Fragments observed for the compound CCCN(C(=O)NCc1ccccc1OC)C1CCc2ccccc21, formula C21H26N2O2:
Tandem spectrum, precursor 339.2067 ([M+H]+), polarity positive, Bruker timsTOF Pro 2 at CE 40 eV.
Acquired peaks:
117.0708	999	C9H9+
121.0658	485	C8H9O+
91.0550	372	C7H7+
115.0552	95	C9H7+
93.0706	63	C7H9+
CCS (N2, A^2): 178.7
